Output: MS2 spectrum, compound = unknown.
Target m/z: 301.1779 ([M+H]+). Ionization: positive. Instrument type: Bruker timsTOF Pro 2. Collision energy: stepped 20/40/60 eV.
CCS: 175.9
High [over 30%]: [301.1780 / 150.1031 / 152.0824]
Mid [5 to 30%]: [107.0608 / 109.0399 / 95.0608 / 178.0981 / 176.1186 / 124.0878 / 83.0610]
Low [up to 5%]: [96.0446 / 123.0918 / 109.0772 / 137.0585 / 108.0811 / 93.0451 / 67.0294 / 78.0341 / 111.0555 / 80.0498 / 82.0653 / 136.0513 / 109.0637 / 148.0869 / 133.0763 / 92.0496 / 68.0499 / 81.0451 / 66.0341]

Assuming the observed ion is [M+H]+, M is 301.1779 - 1.0073 = 300.1706 Da.
22 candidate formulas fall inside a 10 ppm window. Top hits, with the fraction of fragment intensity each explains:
C12H21FN6O2 -1.3 ppm, 100%
C15H20N6O +2.5 ppm, 99%
C13H25N4O2P -3.0 ppm, 99%
Candidate C15H20N6O preferred (+2.5 ppm, RDBE 9); candidates such as C12H21FN6O2 achieve the same coverage only with more heteroatom kinds.
Here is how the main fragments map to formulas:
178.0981 C9H12N3O+, loss of C6H9N3
176.1186 C10H14N3+, loss of C5H7N3O
152.0824 C7H10N3O+, loss of C8H11N3
150.1031 C8H12N3+, loss of C7H9N3O
124.0878 C6H10N3+, loss of C9H11N3O
109.0399 C5H5N2O+, loss of C10H16N4
107.0608 C6H7N2+, loss of C9H14N4O
95.0608 C5H7N2+, loss of C10H14N4O
83.0610 C4H7N2+, loss of C11H14N4O
Substructures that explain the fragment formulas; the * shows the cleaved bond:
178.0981 *CCN(CC*)c1nccc(OC)n1
176.1186 *CCN(CC*)c1nc(C)cc(C)n1
124.0878 *N(*)c1nc(C)cc(C)n1
109.0399 *c1nccc(OC)n1
The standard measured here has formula C15H20N6O and structure COc1ccnc(N2CCN(c3nc(C)cc(C)n3)CC2)n1.
